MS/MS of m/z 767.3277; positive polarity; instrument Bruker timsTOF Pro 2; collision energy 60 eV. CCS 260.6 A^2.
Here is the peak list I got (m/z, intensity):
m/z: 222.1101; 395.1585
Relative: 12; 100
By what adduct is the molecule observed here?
[2M+Na]+
Which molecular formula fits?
C20H24N2O5
Assign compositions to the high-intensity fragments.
395.1585 C20H24N2NaO5+, 222.1101 C10H17NNaO3+
Identify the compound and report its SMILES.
COc1ccc2cc(C(=O)OCC(=O)N3CCOC4CCCCC43)[nH]c2c1
Give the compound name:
2-(octahydro-2H-1,4-benzoxazin-4-yl)-2-oxoethyl 6-methoxy-1H-indole-2-carboxylate
